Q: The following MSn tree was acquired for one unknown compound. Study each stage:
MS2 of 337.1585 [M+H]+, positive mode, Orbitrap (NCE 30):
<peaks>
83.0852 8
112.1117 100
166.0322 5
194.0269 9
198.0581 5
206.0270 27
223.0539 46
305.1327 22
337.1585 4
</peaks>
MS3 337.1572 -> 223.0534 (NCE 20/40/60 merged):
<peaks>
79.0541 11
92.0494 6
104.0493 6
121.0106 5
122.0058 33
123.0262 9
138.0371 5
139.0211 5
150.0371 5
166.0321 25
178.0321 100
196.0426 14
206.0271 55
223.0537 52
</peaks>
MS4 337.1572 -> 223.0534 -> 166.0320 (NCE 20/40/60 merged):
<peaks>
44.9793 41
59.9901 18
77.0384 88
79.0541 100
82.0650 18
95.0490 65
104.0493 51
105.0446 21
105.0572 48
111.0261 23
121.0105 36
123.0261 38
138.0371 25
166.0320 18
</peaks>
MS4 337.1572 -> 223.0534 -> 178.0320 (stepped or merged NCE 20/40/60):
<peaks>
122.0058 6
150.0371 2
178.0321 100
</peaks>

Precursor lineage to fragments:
C17H25N2O3S+ -(C7H14O)-> C10H11N2O2S+ -(C2H3NO)-> C8H8NOS+
C17H25N2O3S+ -(C7H14O)-> C10H11N2O2S+ -(CH3NO)-> C9H8NOS+
1. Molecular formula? C17H24N2O3S
2. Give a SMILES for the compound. C1Cc2sc(NC(=O)CNC3CCCCC3)c(C(=O)OC)c2C1
